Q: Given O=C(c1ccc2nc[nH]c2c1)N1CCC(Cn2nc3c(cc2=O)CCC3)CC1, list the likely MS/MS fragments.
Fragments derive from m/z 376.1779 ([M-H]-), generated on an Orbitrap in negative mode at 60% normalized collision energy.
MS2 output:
283.120  100, 92.050  42, 240.114  27, 135.056  12, 226.099  12, 142.041  12, 41.998  11, 257.141  6
